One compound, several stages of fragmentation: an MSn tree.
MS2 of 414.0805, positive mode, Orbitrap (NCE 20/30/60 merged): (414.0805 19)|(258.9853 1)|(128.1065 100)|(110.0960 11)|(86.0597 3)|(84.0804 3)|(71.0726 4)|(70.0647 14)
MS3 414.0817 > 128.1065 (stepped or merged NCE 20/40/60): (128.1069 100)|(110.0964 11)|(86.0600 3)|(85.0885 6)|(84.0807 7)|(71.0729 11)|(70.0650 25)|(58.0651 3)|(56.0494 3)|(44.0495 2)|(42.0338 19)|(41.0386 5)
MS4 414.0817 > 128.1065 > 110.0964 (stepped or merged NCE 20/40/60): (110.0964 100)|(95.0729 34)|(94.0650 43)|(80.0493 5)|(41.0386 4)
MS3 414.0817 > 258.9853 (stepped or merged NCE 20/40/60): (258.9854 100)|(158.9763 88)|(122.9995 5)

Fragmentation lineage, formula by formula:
C18H22Cl2N3O2S+ -(C11H8Cl2N2OS)-> C7H14NO+ -(H2O)-> C7H12N+
C18H22Cl2N3O2S+ -(C8H13NO2)-> C10H9Cl2N2S+
Question: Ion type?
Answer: [M+H]+
Question: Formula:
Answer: C18H21Cl2N3O2S
Question: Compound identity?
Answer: N-[5-[(2,4-dichlorophenyl)methyl]-1,3-thiazol-2-yl]-2-(2,6-dimethylmorpholin-4-yl)acetamide
Question: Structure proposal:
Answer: CC1CN(CC(=O)Nc2ncc(Cc3ccc(Cl)cc3Cl)s2)CC(C)O1
